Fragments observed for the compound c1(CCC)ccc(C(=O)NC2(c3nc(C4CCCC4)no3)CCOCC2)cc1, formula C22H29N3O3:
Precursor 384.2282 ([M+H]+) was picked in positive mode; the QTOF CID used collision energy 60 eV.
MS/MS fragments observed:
147.0818 100 C10H11O+
119.0862 25 C9H11+
118.0419 3 C6H4N3+
117.0704 9 C9H9+
104.0621 3 C8H8+
103.0548 4 C8H7+
91.0546 77 C7H7+
79.0547 2 C6H7+
